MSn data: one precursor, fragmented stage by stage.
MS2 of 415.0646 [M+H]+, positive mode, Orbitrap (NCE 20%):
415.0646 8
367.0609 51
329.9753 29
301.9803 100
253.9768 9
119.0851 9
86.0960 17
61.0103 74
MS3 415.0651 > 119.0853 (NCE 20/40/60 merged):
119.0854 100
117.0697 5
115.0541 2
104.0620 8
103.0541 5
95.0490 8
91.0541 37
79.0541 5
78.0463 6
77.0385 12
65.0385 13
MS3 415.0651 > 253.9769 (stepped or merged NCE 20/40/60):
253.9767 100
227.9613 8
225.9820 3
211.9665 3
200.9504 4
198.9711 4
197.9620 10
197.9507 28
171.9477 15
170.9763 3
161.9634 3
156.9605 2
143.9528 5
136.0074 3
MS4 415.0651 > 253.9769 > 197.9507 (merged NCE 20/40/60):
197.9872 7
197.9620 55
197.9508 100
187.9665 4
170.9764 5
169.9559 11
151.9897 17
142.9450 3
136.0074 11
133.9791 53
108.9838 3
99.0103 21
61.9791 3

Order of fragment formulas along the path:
C18H21Cl2N2O3S+ -(C7H15NOS)-> C11H6Cl2NO2+ -(C3H4O)-> C8H2Cl2NO+
{"formula": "C18H20Cl2N2O3S", "smiles": "CSCCC(C(=O)N1CCCCC1)N1C(=O)c2cc(Cl)c(Cl)cc2C1=O"}
